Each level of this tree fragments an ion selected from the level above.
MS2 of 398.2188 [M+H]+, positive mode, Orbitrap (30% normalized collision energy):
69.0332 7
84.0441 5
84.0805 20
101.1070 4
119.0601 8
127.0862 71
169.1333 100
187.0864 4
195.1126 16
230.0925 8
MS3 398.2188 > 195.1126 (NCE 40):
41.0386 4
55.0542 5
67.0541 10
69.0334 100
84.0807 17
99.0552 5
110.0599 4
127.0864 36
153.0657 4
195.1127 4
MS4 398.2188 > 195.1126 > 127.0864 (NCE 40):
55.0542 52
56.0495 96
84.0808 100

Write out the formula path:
C21H28N5O3+ -(C11H13N3O)-> C10H15N2O2+ -(C4H4O)-> C6H11N2O+
Top-ranked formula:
C21H27N5O3
Identify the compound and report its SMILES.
n1c(-c2ccccc2)noc1C(C)CNC(=O)N1CCC(NC(=O)C2CC2)CC1
